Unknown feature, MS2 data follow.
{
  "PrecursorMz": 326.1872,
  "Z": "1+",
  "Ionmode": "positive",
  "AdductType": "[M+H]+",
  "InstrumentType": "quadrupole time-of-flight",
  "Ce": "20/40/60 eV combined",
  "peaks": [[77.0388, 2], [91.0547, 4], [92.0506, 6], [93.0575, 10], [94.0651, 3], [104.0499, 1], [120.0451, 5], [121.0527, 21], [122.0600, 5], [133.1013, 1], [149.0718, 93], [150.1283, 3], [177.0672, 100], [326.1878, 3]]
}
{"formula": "C19H23N3O2", "smiles": "CC(C)(CNC(=O)Cn1nc(C2CC2)ccc1=O)c1ccccc1", "name": "2-(3-cyclopropyl-6-oxo-1,6-dihydropyridazin-1-yl)-N-(2-methyl-2-phenylpropyl)acetamide"}
